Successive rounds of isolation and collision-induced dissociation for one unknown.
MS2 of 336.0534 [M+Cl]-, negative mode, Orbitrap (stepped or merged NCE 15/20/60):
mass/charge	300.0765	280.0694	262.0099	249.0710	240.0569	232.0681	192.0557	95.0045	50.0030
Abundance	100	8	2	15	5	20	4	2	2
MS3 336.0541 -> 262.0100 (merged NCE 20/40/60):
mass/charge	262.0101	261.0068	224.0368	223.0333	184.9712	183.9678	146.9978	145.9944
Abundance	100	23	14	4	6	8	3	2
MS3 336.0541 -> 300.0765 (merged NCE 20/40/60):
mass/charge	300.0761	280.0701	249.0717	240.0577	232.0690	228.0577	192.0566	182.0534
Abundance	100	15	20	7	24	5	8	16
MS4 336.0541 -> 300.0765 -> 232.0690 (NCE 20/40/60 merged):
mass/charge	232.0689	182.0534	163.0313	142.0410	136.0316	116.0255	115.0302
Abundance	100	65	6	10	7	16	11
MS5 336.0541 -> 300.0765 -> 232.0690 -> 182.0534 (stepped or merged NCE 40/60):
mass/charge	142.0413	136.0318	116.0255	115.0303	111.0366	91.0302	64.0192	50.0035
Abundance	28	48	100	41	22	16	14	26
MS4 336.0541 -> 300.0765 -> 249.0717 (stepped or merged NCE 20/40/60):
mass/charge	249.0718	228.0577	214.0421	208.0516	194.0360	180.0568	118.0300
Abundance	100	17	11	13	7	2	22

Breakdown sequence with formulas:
C13H11ClF4N3O- -(ClH)-> C13H10F4N3O- -(CH2F2O)-> C12H8F2N3- -(C4H2)-> C8H6F2N3-
C13H11ClF4N3O- -(ClH)-> C13H10F4N3O- -(CHF2)-> C12H9F2N3O-
Question: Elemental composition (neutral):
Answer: C13H11F4N3O
Question: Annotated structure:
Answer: Cc1nc(Nc2ccc(OC(F)F)cc2)cc(C(F)F)n1
Question: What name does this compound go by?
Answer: N-[4-(difluoromethoxy)phenyl]-6-(difluoromethyl)-2-methylpyrimidin-4-amine
